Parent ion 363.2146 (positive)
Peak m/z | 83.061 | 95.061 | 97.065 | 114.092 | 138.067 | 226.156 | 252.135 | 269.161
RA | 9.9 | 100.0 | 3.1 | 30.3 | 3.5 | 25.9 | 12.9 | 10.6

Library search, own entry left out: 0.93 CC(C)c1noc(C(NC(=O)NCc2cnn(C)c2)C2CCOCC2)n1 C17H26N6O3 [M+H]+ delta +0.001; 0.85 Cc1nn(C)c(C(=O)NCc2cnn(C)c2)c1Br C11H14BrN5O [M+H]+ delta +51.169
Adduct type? [M+H]+
Which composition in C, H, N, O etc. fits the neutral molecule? C17H26N6O3
Identify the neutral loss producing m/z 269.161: C5H6N2
Give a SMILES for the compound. C1COCCC1C(NC(=O)NCc1c[nH]nc1C)c1nc(C(C)C)no1
Instrument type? Bruker timsTOF Pro 2
CE: 20 eV
CCS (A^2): 187.2
